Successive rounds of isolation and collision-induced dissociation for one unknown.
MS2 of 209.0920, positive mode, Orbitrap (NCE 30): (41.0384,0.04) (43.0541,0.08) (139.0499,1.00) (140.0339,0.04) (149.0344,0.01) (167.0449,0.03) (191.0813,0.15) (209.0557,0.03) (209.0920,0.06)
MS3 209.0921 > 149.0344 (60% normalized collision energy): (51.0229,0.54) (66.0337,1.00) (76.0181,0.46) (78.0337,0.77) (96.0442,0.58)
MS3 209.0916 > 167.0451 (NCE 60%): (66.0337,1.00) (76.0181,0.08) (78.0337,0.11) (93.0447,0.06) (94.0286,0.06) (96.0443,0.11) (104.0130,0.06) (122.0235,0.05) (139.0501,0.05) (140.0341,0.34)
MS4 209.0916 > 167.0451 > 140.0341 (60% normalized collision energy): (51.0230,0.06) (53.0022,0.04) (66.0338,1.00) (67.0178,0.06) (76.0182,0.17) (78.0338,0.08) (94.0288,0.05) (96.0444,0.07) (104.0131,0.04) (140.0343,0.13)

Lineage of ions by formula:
C10H13N2O3+ -(C3H8O)-> C7H5N2O2+
C10H13N2O3+ -(C3H6)-> C7H7N2O3+ -(CHN)-> C6H6NO3+
Precursor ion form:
[M+H]+
Formula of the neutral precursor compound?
C10H12N2O3
Propose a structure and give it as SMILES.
CC(C)C(=O)Nc1cc(C(=O)O)ccn1
Which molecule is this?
2-isobutyramidoisonicotinic acid
